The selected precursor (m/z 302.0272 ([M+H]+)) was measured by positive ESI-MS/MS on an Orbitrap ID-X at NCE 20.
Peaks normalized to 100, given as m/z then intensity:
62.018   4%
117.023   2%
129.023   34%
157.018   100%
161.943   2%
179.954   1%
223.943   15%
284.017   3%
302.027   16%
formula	C10H9ClFN5OS
smiles	Nc1nc(SCC(=O)Nc2ccc(F)c(Cl)c2)n[nH]1
